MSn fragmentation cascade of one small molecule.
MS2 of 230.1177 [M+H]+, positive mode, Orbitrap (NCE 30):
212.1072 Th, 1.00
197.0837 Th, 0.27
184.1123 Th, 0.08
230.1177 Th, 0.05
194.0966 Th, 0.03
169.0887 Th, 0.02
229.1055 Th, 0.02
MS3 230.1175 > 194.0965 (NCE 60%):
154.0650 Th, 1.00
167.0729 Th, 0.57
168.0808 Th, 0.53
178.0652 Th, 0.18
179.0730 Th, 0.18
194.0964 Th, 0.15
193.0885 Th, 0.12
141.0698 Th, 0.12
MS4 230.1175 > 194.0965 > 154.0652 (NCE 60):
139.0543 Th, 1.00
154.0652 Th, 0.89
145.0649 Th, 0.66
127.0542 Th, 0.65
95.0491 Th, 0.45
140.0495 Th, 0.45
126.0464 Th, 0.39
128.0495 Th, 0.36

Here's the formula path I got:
C14H16NO2+ -(H4O2)-> C14H12N+ -(C3H4)-> C11H8N+
Formula: C14H15NO2
Smiles: Cc1ccc(-n2c(C)ccc2C)c(C(=O)O)c1
Name: 2-(2,5-dimethyl-1H-pyrrol-1-yl)-5-methylbenzoic acid
